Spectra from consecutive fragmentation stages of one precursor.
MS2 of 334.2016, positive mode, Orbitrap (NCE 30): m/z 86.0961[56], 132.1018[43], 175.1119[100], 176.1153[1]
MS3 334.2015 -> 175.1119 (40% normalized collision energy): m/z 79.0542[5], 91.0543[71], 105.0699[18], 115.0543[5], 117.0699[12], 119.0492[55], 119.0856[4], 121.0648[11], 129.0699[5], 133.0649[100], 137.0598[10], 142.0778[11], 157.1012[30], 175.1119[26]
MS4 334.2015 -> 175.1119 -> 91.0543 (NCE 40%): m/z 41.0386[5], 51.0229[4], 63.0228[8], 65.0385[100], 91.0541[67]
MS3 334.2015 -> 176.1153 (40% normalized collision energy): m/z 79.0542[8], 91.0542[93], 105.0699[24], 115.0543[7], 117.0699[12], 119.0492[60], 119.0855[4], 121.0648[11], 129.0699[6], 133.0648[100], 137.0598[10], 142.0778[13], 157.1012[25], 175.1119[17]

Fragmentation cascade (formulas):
C19H28NO4+ -(C7H13NO3)-> C12H15O+ -(C5H8O)-> C7H7+
Adduct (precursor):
[M+H]+
From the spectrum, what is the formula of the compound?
C19H27NO4
Chemical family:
Carboxylic acids and derivatives
Please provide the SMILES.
N(C(=O)Cc1ccc2c(c1)CCC(C)(C)O2)C(CC(C)C)C(=O)O
